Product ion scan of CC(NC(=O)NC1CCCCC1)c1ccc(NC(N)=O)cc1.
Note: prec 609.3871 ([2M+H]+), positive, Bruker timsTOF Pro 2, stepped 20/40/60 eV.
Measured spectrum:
strong (>30%): 163.087 [C9H11N2O+] 305.197 [C16H25N4O2+] 120.081 [C8H10N+]
medium (5-30%): 128.108 [C7H14NO+] 169.134 [C9H17N2O+] 143.117 [C7H15N2O+] 86.060 [C4H8NO+]
weak (<5%): 117.071
CCS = 247.4
